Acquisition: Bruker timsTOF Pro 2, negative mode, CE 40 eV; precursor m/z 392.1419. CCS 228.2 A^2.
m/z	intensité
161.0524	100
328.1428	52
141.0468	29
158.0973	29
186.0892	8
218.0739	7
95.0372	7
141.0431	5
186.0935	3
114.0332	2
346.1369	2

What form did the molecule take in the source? [M-H]-. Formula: C22H20FN3O3. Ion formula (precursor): C22H19FN3O3-. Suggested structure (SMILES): c1(F)cc(C(=O)N2CCC(C(=O)O)(c3ccccc3)CC2)ccc1-n1cccn1.
